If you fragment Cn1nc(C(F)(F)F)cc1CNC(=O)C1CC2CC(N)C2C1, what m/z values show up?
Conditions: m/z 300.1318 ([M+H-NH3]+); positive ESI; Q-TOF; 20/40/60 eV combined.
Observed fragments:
w (<5%): 68.9948, 91.0543, 150.0918 | m (5-30%): 77.0385, 93.0702, 95.0856, 110.0220, 121.0653 | s (>30%): 163.0483, 300.1318
